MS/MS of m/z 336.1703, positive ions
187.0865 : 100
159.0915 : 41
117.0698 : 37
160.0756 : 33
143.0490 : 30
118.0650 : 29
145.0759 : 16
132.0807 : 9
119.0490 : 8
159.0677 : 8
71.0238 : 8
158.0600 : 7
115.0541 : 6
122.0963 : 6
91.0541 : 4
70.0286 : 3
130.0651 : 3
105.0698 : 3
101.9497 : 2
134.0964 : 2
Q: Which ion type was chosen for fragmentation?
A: [M+H]+
Q: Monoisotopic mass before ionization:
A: 335.1634
Q: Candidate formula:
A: C20H21N3O2
Q: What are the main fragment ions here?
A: 187.0865 C11H11N2O+, 160.0756 C10H10NO+, 159.0915 C10H11N2+, 143.0490 C10H7O+, 118.0650 C8H8N+
Q: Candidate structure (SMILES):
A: Cc1ccc(-c2cc(=O)n(CC(=O)Nc3ccc(C)c(C)c3)[nH]2)cc1
Q: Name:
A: N-(3,4-DIMETHYLPHENYL)-2-[3-(4-METHYLPHENYL)-5-OXO-2,5-DIHYDRO-1H-PYRAZOL-1-YL]ACETAMIDE
Q: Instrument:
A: Orbitrap ID-X
Q: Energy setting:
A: NCE 60%
